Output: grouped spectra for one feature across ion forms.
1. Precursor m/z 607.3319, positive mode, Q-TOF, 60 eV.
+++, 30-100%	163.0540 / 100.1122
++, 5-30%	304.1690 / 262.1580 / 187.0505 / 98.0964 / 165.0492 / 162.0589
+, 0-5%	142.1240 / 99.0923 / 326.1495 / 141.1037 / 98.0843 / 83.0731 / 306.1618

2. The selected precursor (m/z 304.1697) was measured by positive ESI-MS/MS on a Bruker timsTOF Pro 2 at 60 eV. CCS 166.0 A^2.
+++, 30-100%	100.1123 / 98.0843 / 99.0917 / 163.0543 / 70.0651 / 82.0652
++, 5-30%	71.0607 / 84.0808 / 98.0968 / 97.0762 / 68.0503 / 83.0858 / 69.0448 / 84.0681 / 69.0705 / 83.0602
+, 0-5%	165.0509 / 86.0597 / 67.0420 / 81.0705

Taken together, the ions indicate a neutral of 303.1623 from 607.3319 as [2M+H]+; 303.1624 from 304.1697 as [M+H]+.
FORMULA	C13H25N3O3S
FRAGMENTS	from the [2M+H]+ precursor, 304.1690 C13H26N3O3S+, 262.1580 C11H24N3O2S+, 165.0492 C8H9N2S+, 100.1122 C6H14N+, 98.0964 C6H12N+
SMILES	CC(=O)N1CCCN(S(=O)(=O)N2CCCC(C)C2)CC1
